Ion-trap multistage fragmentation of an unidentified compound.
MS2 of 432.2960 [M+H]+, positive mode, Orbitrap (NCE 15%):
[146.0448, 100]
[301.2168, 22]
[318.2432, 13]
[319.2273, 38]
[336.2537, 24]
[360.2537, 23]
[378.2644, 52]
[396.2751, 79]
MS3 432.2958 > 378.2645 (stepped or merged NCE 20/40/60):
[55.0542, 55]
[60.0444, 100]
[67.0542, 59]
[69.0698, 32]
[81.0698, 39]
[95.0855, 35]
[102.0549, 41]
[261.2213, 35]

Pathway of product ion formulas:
C22H42NO7+ -(H6O3)-> C22H36NO4+
Question: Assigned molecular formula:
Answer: C22H41NO7
Question: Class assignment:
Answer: Fatty acids and conjugates
Question: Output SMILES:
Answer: CCCCCCC(O)CCCCCCC=CC(O)C(OC(C)=O)C(O)C(N)C(=O)O
Question: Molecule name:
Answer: Fumifungin
